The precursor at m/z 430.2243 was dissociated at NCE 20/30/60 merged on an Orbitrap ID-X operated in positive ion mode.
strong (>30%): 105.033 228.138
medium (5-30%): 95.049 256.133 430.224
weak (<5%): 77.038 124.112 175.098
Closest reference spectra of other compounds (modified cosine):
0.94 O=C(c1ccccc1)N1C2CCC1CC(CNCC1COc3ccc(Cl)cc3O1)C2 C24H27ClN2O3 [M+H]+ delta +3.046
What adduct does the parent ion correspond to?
[M+H]+
Which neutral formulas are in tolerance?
C18H32F4N3O2P (+0.5 ppm), C25H27N5O2 (+1.3 ppm), C18H37Cl2N3O4 (+2.1 ppm), C19H34F3NO4S (+2.2 ppm); 44 CHNOPSFCl formulas within 5 ppm
Predicted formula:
C25H27N5O2
Precursor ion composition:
C25H28N5O2+
Groups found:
amide; benzene ring; pyrrolidine
Connectivity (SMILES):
C12CCCCC1CC(C(=O)Nc1cccc(-c3nncn3C)c1)N2C(=O)c1ccccc1
